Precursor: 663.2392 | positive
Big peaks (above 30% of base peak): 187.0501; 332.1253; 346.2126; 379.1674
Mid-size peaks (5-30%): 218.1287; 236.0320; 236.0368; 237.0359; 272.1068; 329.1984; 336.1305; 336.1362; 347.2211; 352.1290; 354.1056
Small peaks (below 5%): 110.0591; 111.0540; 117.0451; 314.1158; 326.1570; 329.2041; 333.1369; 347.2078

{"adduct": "[2M+H]+", "neutral_mass": "331.1168", "formula": "C16H17N3O5", "precursor_ion": "C32H35N6O10+", "rdbe": "10", "name": "2-{4-[3-(5-methyl-1,2,4-oxadiazol-3-yl)benzoyl]morpholin-2-yl}acetic acid", "smiles": "Cc1nc(-c2cccc(C(=O)N3CCOC(CC(=O)O)C3)c2)no1", "instrument": "Bruker timsTOF Pro 2", "collision_energy": "20/40/60 eV combined", "ccs": "256.4"}
